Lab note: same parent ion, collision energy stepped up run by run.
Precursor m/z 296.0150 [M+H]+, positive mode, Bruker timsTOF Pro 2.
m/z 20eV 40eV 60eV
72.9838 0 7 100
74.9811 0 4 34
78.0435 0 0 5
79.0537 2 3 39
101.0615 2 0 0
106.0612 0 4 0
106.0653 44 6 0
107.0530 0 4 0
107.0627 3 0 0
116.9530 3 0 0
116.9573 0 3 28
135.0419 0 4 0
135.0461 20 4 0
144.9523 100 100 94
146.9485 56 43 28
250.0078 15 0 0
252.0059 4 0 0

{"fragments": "144.9523 C5H2ClOS+, 116.9573 C4H2ClS+, 106.0653 C7H8N+, 79.0537 C6H7+", "formula": "C13H10ClNO3S", "smiles": "O=C(NC(C(=O)O)c1ccccc1)c1ccc(Cl)s1"}
